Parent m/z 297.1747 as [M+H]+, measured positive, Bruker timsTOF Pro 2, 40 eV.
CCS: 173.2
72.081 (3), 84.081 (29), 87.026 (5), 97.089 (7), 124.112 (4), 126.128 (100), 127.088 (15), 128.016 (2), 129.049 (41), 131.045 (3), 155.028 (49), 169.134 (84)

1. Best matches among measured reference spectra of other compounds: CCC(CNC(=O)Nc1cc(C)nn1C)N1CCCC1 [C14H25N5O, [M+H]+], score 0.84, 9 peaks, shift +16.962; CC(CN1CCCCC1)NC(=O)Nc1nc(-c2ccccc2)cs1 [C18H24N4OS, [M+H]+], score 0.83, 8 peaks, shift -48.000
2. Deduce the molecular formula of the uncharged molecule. C14H24N4OS
3. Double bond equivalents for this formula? 5
4. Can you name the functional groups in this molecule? tertiary amine; urea; pyrrolidine; thiazole
5. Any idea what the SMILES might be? CCC(CN1CCCC1)NC(=O)Nc1nc(C)c(C)s1
